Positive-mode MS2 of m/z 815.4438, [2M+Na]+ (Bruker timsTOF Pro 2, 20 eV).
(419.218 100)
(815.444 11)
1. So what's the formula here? C21H28N6O2
